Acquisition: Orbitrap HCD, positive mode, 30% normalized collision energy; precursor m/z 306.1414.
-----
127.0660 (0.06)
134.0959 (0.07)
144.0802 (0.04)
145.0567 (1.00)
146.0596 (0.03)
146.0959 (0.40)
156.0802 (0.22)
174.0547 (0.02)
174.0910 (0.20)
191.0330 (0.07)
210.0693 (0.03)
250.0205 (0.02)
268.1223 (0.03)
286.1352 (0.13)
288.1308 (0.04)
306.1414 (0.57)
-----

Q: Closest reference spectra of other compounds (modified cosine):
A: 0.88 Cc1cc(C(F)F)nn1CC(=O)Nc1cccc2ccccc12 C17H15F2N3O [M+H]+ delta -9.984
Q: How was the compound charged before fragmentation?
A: [M+H]+
Q: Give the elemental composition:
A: C16H17F2N3O
Q: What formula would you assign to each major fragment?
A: 286.1352 C16H17FN3O+, 174.0910 C11H12NO+, 156.0802 C11H10N+, 146.0959 C10H12N+, 145.0567 C6H7F2N2+
Q: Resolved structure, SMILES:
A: Cc1cc(C(F)F)nn1CC(=O)N1c2ccccc2CC1C
